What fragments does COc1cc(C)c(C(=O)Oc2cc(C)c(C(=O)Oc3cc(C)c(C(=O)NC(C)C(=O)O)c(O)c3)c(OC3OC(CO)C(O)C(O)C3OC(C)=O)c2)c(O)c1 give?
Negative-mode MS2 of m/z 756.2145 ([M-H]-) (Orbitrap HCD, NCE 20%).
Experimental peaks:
114.019;4 [C4H4NO3-]
123.045;3 [C7H7O2-]
167.035;2 [C8H7O4-]
181.050;17 [C9H9O4-]
220.061;2 [C11H10NO4-]
238.071;100 [C11H12NO5-]
353.086;3 [C16H17O9-]
371.096;6 [C16H19O10-]
592.166;7 [C27H30NO14-]
